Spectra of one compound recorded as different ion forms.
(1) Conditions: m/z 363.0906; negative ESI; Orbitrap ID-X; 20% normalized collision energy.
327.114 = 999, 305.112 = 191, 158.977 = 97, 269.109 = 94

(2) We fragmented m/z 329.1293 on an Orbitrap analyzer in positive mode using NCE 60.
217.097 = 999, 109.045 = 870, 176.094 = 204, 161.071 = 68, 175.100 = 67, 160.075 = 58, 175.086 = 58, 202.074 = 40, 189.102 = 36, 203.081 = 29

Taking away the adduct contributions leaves 328.1212 from 363.0906 as [M+Cl]-; 328.1220 from 329.1293 as [M+H]+.
Formula	C18H17FN2O3
Fragments	from the [M+H]+ precursor, 217.097 C12H13N2O2+, 176.094 C10H12N2O+, 175.100 C11H13NO+, 161.071 C9H9N2O+, 109.045 C7H6F+
Smiles	CN1C(=O)CCc2cc(NC(=O)COc3ccc(F)cc3)ccc21
Name	2-(4-fluorophenoxy)-N-(1-methyl-2-oxo-1,2,3,4-tetrahydroquinolin-6-yl)acetamide
